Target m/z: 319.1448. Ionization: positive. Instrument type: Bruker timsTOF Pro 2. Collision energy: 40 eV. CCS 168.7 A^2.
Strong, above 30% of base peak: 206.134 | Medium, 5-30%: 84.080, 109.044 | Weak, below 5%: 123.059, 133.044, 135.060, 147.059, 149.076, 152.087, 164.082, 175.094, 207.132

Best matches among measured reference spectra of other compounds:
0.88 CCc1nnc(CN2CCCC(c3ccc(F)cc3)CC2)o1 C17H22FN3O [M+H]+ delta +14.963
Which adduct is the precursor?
[M+H]+
Give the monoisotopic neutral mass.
318.1380
Formulas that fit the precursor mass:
C13H18N8S (0.0 ppm), C13H23F4O2P (+1.1 ppm), C17H19FN2O3 (-1.4 ppm), C13H23N2O5P (+9.6 ppm); 45 CHNOPSFCl formulas within 10 ppm
Assigned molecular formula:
C17H19FN2O3
Double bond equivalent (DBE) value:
9
Give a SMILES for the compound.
O=C(O)c1coc(CN2CCCCC2Cc2ccccc2F)n1
